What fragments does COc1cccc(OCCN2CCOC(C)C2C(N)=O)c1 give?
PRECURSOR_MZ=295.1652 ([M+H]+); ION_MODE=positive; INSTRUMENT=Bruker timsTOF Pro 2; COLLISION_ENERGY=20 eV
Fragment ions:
126.092 : 8 C7H12NO+
171.114 : 8 C8H15N2O2+
250.145 : 100 C14H20NO3+
295.165 : 15 C15H23N2O4+
Ion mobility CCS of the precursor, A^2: 169.6
